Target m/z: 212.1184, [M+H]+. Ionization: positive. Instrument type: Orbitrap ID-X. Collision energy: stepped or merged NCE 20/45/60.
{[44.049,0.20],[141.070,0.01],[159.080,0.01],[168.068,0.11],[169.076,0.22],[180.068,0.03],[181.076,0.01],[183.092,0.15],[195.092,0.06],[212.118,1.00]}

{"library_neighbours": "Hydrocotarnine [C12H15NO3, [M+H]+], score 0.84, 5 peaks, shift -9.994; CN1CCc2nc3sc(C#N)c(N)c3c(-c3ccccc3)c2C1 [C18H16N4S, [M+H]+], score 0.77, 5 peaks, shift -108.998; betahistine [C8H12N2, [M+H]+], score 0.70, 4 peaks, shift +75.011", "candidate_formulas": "C13H13N3 (+0.8 ppm), C5H17N5O2S (+3.9 ppm), C10H14FN3O (-4.6 ppm)", "formula": "C13H13N3", "smiles": "c1cnc2cc3c(cc2n1)C1CNCC3C1", "name": "Varenicline"}
